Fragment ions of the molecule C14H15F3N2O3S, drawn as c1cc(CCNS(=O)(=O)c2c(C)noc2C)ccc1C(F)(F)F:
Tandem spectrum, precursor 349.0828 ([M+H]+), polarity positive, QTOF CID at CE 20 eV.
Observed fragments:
Mass	Abund	assignment
329.077	100	C14H15F2N2O3S+
189.034	81
141.052	78
160.007	18	C5H6NO3S+
153.052	14
349.083	9	C14H16F3N2O3S+
331.074	8	C14H14F3N2O2S+
191.030	5
130.066	3
Collision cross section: 161.7
